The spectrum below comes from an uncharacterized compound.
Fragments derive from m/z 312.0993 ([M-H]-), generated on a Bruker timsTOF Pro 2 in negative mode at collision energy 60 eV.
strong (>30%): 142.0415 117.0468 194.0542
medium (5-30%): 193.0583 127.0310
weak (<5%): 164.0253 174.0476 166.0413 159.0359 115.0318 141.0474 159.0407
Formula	C14H17F2N3OS
Smiles	CSC(CO)C(C)Nc1nc(C(F)F)nc2ccccc12
